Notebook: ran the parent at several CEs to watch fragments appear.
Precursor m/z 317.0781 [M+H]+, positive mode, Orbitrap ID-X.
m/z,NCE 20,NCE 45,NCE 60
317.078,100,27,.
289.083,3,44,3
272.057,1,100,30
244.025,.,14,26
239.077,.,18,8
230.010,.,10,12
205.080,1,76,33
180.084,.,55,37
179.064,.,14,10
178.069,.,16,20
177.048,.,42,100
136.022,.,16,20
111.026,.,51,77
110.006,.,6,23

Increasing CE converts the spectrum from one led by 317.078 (C16H17N2OS2+) to one led by 177.048 (C9H9N2S+).
FRAGMENTS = 289.083 C15H17N2S2+, 272.057 C15H14NS2+, 244.025 C13H10NS2+, 230.010 C12H8NS2+, 205.080 C11H13N2S+, 180.084 C10H14NS+, 179.064 C9H11N2S+, 178.069 C10H12NS+
FORMULA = C16H16N2OS2
SMILES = CC1N=C(c2cccs2)c2c(sc3c2CCCC3)NC1=O
